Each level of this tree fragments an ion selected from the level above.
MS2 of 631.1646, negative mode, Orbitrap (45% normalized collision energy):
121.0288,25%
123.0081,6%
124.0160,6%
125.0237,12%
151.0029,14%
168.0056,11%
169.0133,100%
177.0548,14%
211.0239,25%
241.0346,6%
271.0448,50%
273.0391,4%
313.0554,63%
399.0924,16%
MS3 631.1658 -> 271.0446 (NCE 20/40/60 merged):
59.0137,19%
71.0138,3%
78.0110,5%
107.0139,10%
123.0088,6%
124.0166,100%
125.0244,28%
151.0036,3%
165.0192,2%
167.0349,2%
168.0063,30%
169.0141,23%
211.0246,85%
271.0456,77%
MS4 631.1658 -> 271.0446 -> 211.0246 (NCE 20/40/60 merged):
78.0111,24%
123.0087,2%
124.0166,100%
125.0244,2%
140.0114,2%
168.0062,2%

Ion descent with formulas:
C30H31O15- -(C19H20O7)-> C11H11O8- -(C2H4O2)-> C9H7O6-
Determine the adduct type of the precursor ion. [M-H]-
Molecular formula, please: C30H32O15
Is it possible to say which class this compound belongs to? Lipids and lipid-like molecules > Prenol lipids
Propose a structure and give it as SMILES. c1ccccc1C(=O)OCC12C3OC4(O)CC(C)(O3)C1(OC1OC(COC(=O)c3cc(O)c(O)c(O)c3)C(O)C(O)C1O)CC42
Exam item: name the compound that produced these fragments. galloylpaeoniflorin
Organism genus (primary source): Paeonia
